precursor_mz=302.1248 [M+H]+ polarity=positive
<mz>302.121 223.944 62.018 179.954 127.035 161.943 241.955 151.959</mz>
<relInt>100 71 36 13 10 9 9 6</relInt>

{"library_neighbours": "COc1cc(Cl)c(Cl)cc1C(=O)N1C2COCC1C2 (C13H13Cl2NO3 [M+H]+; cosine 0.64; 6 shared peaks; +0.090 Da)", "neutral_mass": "301.1175", "candidate_formulas": "C14H15N5O3 (+0.1 ppm), C10H20FNO8 (+0.8 ppm), C7H21ClN7O2P (-2.5 ppm), C11H16FN5O4 (-3.7 ppm); 16 CHNOPSFCl formulas within 5 ppm", "formula": "C14H15N5O3", "instrument": "Orbitrap ID-X", "collision_energy": "20% (normalized)"}
